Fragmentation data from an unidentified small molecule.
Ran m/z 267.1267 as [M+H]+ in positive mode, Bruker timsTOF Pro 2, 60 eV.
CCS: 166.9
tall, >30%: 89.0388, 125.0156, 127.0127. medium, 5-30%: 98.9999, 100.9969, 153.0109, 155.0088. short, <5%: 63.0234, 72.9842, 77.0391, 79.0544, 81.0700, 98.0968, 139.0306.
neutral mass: 266.1186
precursor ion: C14H20ClN2O+
fragments: 153.0109 C8H6ClO+, 125.0156 C7H6Cl+, 89.0388 C7H5+, 79.0544 C6H7+
diagnostic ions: 125.0156 = chlorobenzyl
formula: C14H19ClN2O
rdbe: 6
groups: amide, primary amine, benzene ring, piperidine, aryl chloride
smiles: C1CCN(C(=O)c2ccc(Cl)c(C)c2)C(CN)C1
